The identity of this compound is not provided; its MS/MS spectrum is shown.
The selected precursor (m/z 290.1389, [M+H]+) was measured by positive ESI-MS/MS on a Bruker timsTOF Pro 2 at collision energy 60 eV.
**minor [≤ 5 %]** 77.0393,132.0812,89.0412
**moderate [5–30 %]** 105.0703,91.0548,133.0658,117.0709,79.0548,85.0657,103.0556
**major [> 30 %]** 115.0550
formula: C16H19NO4
smiles: O=C(NC1(C(=O)O)CCc2ccccc21)C1CCCCO1
